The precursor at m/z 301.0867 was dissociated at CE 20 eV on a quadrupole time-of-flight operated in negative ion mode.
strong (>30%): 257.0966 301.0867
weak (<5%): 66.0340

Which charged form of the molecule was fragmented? [M-H]-. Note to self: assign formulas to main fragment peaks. 257.0966 C11H17N2O3S-. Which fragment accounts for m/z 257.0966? C11H17N2O3S-. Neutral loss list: CO2 (carbon dioxide) to 257.0966. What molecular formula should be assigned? C12H18N2O5S. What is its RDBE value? 5. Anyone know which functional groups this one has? carboxylic acid; methoxy; sulfonamide. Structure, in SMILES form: COCCC1(CNS(=O)(=O)c2c[nH]c(C(=O)O)c2)CC1. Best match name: 4-({[1-(2-methoxyethyl)cyclopropyl]methyl}sulfamoyl)-1H-pyrrole-2-carboxylic acid.
